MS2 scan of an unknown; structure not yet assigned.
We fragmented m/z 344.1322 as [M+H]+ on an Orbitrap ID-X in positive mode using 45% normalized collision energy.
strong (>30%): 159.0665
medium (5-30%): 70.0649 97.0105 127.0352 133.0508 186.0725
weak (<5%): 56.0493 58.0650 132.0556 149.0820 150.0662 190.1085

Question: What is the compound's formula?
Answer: C17H15F2N5O
Question: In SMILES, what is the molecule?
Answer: CN(C(=O)Cc1ccc(F)cc1F)C1CN(c2nccnc2C#N)C1
